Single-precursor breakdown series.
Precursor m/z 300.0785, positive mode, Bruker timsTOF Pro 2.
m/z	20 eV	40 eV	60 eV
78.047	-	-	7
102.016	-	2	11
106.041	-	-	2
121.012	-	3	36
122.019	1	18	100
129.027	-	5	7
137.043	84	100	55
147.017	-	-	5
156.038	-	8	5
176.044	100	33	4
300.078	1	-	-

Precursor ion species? [M+H]+. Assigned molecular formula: C13H12F3N3S. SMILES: CSc1ccc(CNc2nccc(C(F)(F)F)n2)cc1.
